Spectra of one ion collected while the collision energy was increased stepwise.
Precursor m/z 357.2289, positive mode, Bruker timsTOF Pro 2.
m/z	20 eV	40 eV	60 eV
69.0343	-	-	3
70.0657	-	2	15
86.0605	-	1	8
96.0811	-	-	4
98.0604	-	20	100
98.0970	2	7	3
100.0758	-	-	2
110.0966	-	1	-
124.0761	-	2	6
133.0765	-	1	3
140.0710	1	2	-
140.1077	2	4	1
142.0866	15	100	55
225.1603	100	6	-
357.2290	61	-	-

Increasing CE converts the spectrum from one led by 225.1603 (C12H21N2O2+) to one led by 98.0604 (C5H8NO+).
{"adduct": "[M+H]+", "formula": "C20H28N4O2", "smiles": "Cc1nc2ccccc2n1C1CCN(CC(O)CN2CCCC2=O)CC1", "name": "1-{2-hydroxy-3-[4-(2-methyl-1H-1,3-benzodiazol-1-yl)piperidin-1-yl]propyl}pyrrolidin-2-one"}
